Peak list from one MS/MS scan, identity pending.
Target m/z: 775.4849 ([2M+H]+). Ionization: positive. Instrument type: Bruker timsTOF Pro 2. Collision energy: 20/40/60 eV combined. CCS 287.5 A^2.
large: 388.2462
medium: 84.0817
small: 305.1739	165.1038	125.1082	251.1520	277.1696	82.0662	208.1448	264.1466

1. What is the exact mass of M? 387.2383
2. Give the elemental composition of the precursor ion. C38H59N14O4+
3. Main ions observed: 388.2462 C19H30N7O2+, 165.1038 C9H13N2O+, 125.1082 C7H13N2+, 84.0817 C5H10N+
4. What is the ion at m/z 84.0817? C5H10N+
5. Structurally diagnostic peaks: 84.0817 = tetrahydropyridinium (piperidine type)
6. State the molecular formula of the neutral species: C19H29N7O2
7. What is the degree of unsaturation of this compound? 9
8. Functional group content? amide, secondary amine, piperidine
9. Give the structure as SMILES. Cc1c(C(=O)NC(C)c2nc(C3CCCCC3)no2)nnn1C1CCNCC1
10. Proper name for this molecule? N-[1-(3-cyclohexyl-1,2,4-oxadiazol-5-yl)ethyl]-5-methyl-1-(piperidin-4-yl)-1H-1,2,3-triazole-4-carboxamide
